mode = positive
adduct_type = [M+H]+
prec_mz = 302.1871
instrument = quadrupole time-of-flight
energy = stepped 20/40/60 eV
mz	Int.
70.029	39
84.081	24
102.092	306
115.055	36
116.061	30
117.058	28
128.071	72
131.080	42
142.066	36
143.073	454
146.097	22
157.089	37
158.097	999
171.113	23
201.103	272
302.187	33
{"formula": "C17H23N3O2", "fragments": "201.103 C12H13N2O+, 158.097 C11H12N+, 143.073 C10H9N+, 128.071 C6H10NO2+, 102.092 C5H12NO+", "groups": "urea, benzene ring, indole, morpholine", "smiles": "Cc1cccc2[nH]cc(CCNC(=O)N3CCOC(C)C3)c12"}
